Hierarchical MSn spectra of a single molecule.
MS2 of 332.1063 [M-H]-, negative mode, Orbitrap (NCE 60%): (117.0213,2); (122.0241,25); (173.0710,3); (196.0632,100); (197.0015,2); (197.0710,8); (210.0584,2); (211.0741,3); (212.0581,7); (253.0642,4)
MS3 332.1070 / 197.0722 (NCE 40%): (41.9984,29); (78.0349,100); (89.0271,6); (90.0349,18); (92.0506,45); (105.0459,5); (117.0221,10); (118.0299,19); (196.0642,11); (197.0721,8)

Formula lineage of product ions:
C16H18N3O3S-, minus C4H9NO2S gives C12H9N2O-
Question: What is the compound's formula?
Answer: C16H19N3O3S
Question: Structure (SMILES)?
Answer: CC(C)(C)NS(=O)(=O)c1ccc(NC(=O)c2ccncc2)cc1
